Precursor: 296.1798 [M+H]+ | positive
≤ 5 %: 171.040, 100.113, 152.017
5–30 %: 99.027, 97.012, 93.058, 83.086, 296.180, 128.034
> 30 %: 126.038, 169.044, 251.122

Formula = C15H25N3OS
Precursor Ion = C15H26N3OS+
Fragments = 251.122 C13H19N2OS+, 169.044 C7H9N2OS+, 126.038 C6H8NS+, 99.027 C5H7S+, 97.012 C5H5S+
Smiles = CN(C)C(CNC(=O)NC(C)(C)C1CC1)c1cccs1
Instrument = Bruker timsTOF Pro 2
Collision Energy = 20/40/60 eV combined
Ccs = 172.1
